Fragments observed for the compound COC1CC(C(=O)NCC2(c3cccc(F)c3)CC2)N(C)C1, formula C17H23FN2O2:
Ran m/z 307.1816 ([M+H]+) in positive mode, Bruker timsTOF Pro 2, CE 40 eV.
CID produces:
82.066 (100) (C5H8N+)
114.092 (80) (C6H12NO+)
Collision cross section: 172.1
